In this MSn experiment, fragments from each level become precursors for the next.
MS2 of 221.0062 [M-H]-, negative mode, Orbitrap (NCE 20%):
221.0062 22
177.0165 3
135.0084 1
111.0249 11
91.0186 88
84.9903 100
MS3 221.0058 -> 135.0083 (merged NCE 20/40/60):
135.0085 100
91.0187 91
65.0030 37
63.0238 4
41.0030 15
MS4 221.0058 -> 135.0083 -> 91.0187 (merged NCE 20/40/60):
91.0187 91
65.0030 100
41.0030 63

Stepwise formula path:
C8H4F3O4- -(CHF3O)-> C7H3O3- -(CO2)-> C6H3O-
Which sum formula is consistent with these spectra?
C8H5F3O4
Name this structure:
3-hydroxy-2-(trifluoromethoxy)benzoic acid
What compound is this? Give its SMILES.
O=C(O)c1cccc(O)c1OC(F)(F)F
